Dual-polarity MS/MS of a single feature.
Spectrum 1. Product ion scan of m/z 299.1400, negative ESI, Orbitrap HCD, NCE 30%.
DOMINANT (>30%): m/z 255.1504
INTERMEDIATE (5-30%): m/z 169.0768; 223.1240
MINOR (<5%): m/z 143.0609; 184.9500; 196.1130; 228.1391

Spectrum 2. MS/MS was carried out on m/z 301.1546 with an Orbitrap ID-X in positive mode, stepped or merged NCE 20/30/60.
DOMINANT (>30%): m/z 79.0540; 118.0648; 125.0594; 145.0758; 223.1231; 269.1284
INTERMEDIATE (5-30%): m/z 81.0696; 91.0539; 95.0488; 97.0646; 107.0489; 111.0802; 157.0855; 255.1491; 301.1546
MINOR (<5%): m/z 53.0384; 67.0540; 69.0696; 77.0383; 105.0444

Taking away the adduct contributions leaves 300.1473 from 299.1400 as [M-H]-, 300.1473 from 301.1546 as [M+H]+.
Formula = C17H20N2O3
Fragments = from the [M+H]+ precursor, 269.1284 C16H17N2O2+; 223.1231 C15H15N2+; 145.0758 C9H9N2+; 125.0594 C7H9O2+; 79.0540 C6H7+
Smiles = n1cc(-c2ccccc2)cn1C1(C(=O)O)CCC(OC)CC1
